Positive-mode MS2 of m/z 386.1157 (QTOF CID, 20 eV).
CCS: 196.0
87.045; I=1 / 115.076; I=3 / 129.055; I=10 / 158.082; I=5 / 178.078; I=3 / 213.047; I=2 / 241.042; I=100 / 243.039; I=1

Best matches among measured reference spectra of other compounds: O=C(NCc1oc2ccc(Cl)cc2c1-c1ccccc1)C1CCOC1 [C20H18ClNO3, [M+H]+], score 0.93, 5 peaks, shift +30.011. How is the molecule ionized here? [M+H]+. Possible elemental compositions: C21H20ClNO4 (+0.9 ppm), C15H21ClN5O3P (+3.6 ppm), C14H22ClF6NS (+4.8 ppm), C16H20FN3O5S (-6.1 ppm), C14H25ClNO7P (+7.0 ppm); 140 CHNOPSFCl formulas within 10 ppm. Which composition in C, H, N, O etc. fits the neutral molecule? C21H20ClNO4. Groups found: amide, benzene ring, furan, aryl chloride. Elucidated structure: O=C(CC1OCCCO1)NCc1oc2ccc(Cl)cc2c1-c1ccccc1.
